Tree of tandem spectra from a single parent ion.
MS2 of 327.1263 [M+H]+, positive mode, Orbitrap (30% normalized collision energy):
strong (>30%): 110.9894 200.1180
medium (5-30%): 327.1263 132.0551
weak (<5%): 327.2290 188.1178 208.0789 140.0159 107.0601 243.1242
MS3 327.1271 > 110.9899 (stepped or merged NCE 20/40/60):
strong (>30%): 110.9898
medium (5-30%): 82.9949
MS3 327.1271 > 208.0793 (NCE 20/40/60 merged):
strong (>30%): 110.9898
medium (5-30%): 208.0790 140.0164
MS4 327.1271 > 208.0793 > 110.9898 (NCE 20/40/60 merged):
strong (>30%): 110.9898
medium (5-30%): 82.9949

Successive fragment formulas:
C17H19N4OS+ -(C12H16N4)-> C5H3OS+
C17H19N4OS+ -(C6H5N3)-> C11H14NOS+ -(C6H11N)-> C5H3OS+
FORMULA: C17H18N4OS
SMILES: N#Cc1cccnc1N1CCC(CNC(=O)c2cccs2)CC1
